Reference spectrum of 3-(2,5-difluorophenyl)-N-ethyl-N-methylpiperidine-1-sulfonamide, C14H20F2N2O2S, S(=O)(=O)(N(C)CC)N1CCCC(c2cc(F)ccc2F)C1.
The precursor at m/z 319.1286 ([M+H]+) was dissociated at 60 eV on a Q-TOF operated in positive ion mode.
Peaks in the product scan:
strong (>30%): 127.036 [C7H5F2+]
medium (5-30%): 93.996 [CH4NO2S+] 151.035 [C9H5F2+] 152.043 [C9H6F2+] 167.067 [C10H9F2+]
weak (<5%): 101.020 133.045 [C9H6F+] 139.036 [C8H5F2+] 146.053 [C10H7F+] 147.060 [C10H8F+] 153.052 [C9H7F2+] 165.050
Ion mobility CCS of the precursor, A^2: 168.6
